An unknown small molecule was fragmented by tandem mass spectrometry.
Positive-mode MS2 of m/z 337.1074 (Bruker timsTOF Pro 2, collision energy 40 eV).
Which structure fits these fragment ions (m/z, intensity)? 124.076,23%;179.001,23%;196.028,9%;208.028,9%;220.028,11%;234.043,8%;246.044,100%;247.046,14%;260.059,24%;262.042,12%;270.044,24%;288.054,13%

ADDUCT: [M+H]+
FORMULA: C15H17ClN4O3
SMILES: CNC(=O)CC1CN(c2nc(O)c3ccc(Cl)cc3n2)CC1O
NAME: rac-2-[(3R,4S)-1-(7-chloro-4-hydroxyquinazolin-2-yl)-4-hydroxypyrrolidin-3-yl]-N-methylacetamide
